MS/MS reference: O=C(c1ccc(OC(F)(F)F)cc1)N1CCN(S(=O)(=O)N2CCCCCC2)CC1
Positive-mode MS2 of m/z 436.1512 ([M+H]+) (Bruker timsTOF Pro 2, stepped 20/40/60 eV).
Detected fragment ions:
strong (>30%): 189.0165 436.1518 [C18H25F3N3O4S+]
medium (5-30%): 95.0294 161.0215 [C7H4F3O+]
Ion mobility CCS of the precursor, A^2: 198.9
